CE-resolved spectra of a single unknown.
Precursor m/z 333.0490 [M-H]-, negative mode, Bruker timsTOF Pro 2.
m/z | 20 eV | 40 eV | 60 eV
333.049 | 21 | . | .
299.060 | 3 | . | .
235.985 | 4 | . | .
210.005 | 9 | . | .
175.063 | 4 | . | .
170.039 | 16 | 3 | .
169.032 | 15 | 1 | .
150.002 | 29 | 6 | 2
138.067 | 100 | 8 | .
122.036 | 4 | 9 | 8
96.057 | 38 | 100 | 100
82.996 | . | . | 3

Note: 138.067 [C6H8N3O-] is the top peak at low CE, replaced by 96.057 [C4H6N3-] once the energy is high.
Assign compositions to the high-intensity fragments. 170.039 C6H8N3OS-, 150.002 C7H4NOS-, 138.067 C6H8N3O-, 96.057 C4H6N3-
Deduce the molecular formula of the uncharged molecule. C14H14N4O2S2
So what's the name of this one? N-(3-methyl-1H-pyrazol-5-yl)-2-({[5-(thiophen-2-yl)-1,2-oxazol-3-yl]methyl}sulfanyl)acetamide
Putative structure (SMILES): Cc1cc(NC(=O)CSCc2cc(-c3cccs3)on2)[nH]n1
